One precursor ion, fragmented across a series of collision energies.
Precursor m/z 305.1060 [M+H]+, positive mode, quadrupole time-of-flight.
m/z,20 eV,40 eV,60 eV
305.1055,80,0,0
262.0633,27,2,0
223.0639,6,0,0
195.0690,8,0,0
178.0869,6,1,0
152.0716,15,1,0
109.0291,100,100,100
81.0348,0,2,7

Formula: C16H17ClN2O2
Smiles: Cc1ccoc1C(=O)N1CCN(c2cccc(Cl)c2)CC1
